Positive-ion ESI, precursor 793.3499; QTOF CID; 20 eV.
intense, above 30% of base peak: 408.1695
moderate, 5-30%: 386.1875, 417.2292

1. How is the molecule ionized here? [2M+Na]+
2. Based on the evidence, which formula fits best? C21H24FN3O3
